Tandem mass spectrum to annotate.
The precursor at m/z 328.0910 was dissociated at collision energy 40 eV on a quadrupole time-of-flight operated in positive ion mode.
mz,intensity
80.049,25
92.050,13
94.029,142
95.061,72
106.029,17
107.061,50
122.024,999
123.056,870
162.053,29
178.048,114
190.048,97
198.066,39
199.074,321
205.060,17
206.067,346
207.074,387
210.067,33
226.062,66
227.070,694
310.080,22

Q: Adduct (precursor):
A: [M+H]+
Q: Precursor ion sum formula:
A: C14H13F3N3O3+
Q: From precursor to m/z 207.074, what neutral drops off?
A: C6H3NO2
Q: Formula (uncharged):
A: C14H12F3N3O3
Q: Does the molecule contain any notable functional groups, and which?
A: amide, pyridine, trifluoromethyl
Q: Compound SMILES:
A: O=C(NCc1ccnc(OCC(F)(F)F)c1)c1cccnc1O
